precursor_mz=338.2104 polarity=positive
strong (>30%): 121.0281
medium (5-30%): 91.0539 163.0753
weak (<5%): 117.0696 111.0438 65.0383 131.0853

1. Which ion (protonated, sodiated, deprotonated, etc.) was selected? [M+H]+
2. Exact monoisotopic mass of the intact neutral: 337.2042
3. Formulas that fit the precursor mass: C17H28ClN5 (-0.6 ppm), C14H31N3O4S (-1.2 ppm), C22H27NO2 (-3.1 ppm), C18H23N7 (+4.8 ppm); 13 CHNOPSFCl formulas within 5 ppm
4. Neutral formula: C22H27NO2
5. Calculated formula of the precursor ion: C22H28NO2+
6. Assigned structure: CCCOc1ccc(C(=O)N2CCC(Cc3ccccc3)CC2)cc1
7. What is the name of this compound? 4-benzyl-1-(4-propoxybenzoyl)piperidine
8. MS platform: Orbitrap ID-X
9. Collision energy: 60% (normalized)
